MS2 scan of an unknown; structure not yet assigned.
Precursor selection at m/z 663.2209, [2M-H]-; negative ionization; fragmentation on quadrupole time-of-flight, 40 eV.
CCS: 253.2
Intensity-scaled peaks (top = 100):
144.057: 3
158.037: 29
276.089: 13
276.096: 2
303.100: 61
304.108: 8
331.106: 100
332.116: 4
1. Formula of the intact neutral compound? C16H12N8O
2. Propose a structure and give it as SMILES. O=C(Nc1cccc(-n2cnnn2)c1)c1ccc(-n2cncn2)cc1
3. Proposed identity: N-[3-(1H-1,2,3,4-tetrazol-1-yl)phenyl]-4-(1H-1,2,4-triazol-1-yl)benzamide
